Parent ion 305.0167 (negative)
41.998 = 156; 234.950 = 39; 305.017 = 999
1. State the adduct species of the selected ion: [M-H]-
2. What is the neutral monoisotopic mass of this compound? 306.0241
3. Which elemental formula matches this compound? C11H12ClFN2O3S
4. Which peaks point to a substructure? 41.998 = cyanate
5. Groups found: amide, sulfonamide, benzene ring, pyrrolidine, aryl fluoride, aryl chloride
6. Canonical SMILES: C1CCN(S(=O)(=O)NC(=O)c2ccc(F)c(Cl)c2)C1
7. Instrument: Orbitrap ID-X, MSn scans merged into one pseudo-MS2
8. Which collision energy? merged NCE 20/40/45/60
